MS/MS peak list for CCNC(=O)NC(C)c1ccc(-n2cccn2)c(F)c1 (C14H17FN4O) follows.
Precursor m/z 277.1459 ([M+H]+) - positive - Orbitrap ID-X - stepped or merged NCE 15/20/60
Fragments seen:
44.0494 3
70.0282 3
89.0708 4
115.0538 13
135.0602 6
142.0649 9
148.0555 5
162.0584 2
162.0714 8
163.0666 4
168.0682 3
169.0760 4
174.0589 4
189.0823 100
232.0885 5
277.1464 9
